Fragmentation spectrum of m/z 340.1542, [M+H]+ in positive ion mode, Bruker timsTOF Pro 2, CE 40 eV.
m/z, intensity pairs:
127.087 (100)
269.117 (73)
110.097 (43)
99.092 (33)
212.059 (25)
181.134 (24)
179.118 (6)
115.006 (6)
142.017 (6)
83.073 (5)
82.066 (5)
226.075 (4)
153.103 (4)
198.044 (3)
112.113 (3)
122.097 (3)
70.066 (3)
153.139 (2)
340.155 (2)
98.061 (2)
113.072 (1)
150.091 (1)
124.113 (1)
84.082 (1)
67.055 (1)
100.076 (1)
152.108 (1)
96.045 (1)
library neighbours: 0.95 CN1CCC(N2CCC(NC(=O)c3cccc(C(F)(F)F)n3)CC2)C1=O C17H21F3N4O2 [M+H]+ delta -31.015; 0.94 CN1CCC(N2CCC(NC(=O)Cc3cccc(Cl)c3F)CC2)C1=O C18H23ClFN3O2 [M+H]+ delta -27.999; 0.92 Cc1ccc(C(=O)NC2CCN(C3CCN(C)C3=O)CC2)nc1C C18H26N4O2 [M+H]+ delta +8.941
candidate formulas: C15H22ClN5O2 (+2.1 ppm), C15H24F3NO2S (-3.1 ppm), C13H18FN7O3 (+4.2 ppm), C21H17N5 (-4.3 ppm), C10H20ClF2N9 (-8.6 ppm); 47 CHNOPSFCl formulas within 10 ppm
formula: C15H22ClN5O2
smiles: CN1CCC(N2CCC(NC(=O)Cn3cc(Cl)cn3)CC2)C1=O
